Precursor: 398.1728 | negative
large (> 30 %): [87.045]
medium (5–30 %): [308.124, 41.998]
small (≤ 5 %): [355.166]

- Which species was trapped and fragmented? [M-H]-
- Which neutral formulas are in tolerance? C27H23F2N (+0.6 ppm), C16H28F3N3O3S (-0.7 ppm), C18H26FN3O6 (-1.2 ppm); 42 CHNOPSFCl formulas within 5 ppm
- Molecular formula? C18H26FN3O6
- Key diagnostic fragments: 41.998 = cyanate
- What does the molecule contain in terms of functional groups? ester, pyrimidine
- What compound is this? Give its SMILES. CC(C)C(=O)OCC1OC(n2ccc(N)nc2=O)C(C)(F)C1OC(=O)C(C)C
- Name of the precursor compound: Mericitabine
- MS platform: Orbitrap ID-X
- Energy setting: 20% (normalized)
